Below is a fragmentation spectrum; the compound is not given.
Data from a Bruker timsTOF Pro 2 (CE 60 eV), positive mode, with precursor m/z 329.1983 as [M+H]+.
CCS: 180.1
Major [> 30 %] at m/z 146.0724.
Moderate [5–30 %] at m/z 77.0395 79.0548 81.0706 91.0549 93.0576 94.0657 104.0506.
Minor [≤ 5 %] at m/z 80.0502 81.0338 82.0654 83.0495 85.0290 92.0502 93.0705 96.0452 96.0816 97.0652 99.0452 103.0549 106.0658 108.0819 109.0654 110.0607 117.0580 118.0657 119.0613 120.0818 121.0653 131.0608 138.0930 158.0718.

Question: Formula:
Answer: C18H24N4O2
Question: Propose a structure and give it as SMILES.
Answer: CCOC1CC(NCc2nncn2-c2ccccc2)C12CCCO2
